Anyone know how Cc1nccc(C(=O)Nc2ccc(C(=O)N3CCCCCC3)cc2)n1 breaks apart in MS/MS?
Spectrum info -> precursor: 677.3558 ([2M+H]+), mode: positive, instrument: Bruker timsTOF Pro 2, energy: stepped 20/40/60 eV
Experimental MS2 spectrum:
mz 240.0772 intens 165 C13H10N3O2+
mz 339.1819 intens 999 C19H23N4O2+
